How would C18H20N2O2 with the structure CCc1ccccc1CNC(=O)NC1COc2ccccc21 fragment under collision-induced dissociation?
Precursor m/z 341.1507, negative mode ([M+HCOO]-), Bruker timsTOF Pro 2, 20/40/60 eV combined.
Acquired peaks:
Ion m/z, Height, ion
93.035, 0.334, C6H5O-
107.050, 0.276, C7H7O-
134.061, 0.571, C8H8NO-
135.045, 0.029, 
159.093, 0.059, C10H11N2-
252.140, 0.177, C17H18NO-
295.145, 1.000, C18H19N2O2-
Ion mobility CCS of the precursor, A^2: 185.9
